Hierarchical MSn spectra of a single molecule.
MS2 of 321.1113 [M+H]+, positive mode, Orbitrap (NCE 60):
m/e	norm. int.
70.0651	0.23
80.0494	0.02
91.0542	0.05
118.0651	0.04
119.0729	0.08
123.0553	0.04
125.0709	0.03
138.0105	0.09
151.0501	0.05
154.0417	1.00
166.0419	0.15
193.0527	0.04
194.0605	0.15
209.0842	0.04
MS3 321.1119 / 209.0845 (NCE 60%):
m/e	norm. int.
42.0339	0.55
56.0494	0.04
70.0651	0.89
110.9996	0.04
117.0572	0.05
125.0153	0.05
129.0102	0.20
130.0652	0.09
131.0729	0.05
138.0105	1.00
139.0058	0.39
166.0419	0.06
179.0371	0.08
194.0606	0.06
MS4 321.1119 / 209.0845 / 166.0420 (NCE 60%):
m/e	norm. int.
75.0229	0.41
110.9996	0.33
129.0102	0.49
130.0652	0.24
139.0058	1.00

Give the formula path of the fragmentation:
C15H18ClN4O2+, minus C4H4N2O2 gives C11H14ClN2+, minus C2H5N gives C9H9ClN+
formula: C15H17ClN4O2
smiles: O=c1cc(CN2CCN(c3ccc(Cl)cc3)CC2)[nH]c(=O)[nH]1
